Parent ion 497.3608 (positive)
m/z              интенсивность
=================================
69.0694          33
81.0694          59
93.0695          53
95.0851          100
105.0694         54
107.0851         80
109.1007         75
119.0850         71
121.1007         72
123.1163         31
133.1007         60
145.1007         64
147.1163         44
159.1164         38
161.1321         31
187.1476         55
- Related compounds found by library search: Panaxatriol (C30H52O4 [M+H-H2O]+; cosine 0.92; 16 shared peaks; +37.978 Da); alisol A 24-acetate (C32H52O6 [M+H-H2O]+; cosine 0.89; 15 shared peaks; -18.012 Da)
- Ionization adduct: [M+H-H2O]+
- Elemental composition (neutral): C32H50O5
- Assigned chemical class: Prenol lipids
- SMILES: CC(=O)OC1CCC2(C)C(CCC3(C)C2C(O)C=C2C4C(C)C(C)CCC4(C)CCC23C)C1(C)C(=O)O
- Give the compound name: 3-O-acetyl-11-hydroxy-beta-boswellic acid
- Source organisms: Boswellia sacra
- Instrument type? Orbitrap ID-X
- CE: NCE 60
